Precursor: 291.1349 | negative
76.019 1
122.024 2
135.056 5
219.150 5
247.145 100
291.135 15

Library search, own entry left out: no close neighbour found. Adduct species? [M-H]-. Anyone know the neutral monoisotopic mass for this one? 292.1423. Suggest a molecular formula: C15H20N2O4. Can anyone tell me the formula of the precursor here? C15H19N2O4-. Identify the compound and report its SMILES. CN(CCC1CCOCC1)C(=O)c1ccc(C(=O)O)cn1. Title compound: 6-{methyl[2-(oxan-4-yl)ethyl]carbamoyl}pyridine-3-carboxylic acid. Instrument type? Bruker timsTOF Pro 2. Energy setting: 20/40/60 eV combined. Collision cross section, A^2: 201.5.
